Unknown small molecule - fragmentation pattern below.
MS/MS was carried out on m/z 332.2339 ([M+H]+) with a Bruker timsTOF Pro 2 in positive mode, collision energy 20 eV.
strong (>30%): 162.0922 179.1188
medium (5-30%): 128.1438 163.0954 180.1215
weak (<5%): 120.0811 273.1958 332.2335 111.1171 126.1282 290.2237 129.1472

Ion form [M+H]+; neutral M computed as 332.2339 - 1.0073 = 331.2266.
13 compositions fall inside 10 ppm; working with C19H29N3O2 (+2.0 ppm; RDBE 7).
Which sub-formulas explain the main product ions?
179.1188 C10H15N2O+, loss of C9H15NO
162.0922 C10H12NO+, loss of C9H18N2O
128.1438 C8H18N+, loss of C11H12N2O2
120.0811 C8H10N+, loss of C11H20N2O2
Portions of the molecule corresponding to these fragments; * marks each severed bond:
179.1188 *NCc1cccc(CNC(C)=O)c1
162.0922 *Cc1cccc(CNC(C)=O)c1
128.1438 *NCC1CCC(C)CC1
Solution: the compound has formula C19H29N3O2 and SMILES CC(=O)NCc1cccc(CNC(=O)NCC2CCC(C)CC2)c1.
